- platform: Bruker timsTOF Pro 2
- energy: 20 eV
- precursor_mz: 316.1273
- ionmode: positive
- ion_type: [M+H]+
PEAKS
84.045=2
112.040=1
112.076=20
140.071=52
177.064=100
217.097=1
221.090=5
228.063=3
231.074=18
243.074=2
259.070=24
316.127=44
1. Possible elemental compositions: C9H14FN9O3 (-1.1 ppm), C14H16F3N3O2 (+1.8 ppm), C12H27ClNO2PS (+3.7 ppm), C14H22ClN3OS (+8.9 ppm), C9H14F5N7 (-9.7 ppm); 43 CHNOPSFCl formulas within 10 ppm
2. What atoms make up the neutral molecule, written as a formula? C14H16F3N3O2
3. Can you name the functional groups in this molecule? amide, lactam, pyridine, trifluoromethyl
4. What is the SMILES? CCN1CC(C(=O)N(CC(F)(F)F)c2ccccn2)CC1=O
